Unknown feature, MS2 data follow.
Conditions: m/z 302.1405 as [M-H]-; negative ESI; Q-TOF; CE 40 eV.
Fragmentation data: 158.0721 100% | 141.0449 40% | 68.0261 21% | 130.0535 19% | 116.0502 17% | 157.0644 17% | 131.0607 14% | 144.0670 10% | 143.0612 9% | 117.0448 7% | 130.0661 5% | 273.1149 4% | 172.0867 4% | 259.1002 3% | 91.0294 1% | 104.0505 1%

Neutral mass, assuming [M-H]-: 302.1405 + 1.0073 = 303.1478 Da.
23 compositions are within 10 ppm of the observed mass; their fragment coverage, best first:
C18H17N5 -2.0 ppm, 96%
C15H18FN5O -5.8 ppm, 96%
C17H22ClN3 -8.1 ppm, 96%
C17H21NO4 +2.4 ppm, 65%
C8H20F3N7S +8.2 ppm, 62%
Parsimony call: C18H17N5 (-2.0 ppm, RDBE 13) beats C17H22ClN3, which covers the fragments equally but needs more heteroatom kinds.
Peak-by-peak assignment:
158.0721 C9H8N3-, loss of C9H8N2
157.0644 C9H7N3-, loss of C9H9N2
141.0449 C9H5N2-, loss of C9H11N3
131.0607 C8H7N2-, loss of C10H9N3
130.0535 C8H6N2-, loss of C10H10N3
116.0502 C8H6N-, loss of C10H10N4
68.0261 C2H2N3-, loss of C16H14N2
Portions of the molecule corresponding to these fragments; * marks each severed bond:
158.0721 *c1ccc(-n2cncn2)c(C)c1
157.0644 *c1ccc(-n2cncn2)c(C)c1
131.0607 *Nc1cccc(C#N)c1C
130.0535 *Nc1cccc(C#N)c1C
All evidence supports C18H17N5 with the connectivity Cc1cc(CNc2cccc(C#N)c2C)ccc1-n1cncn1.
